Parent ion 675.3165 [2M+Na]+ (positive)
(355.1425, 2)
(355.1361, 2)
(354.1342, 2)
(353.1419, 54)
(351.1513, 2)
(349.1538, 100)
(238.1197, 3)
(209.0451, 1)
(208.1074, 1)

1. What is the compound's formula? C19H22N2O3
2. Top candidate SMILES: COc1cccc(Nc2ccccc2C(=O)N2CCC(O)CC2)c1
3. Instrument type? Bruker timsTOF Pro 2
4. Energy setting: 60 eV
5. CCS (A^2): 253.7
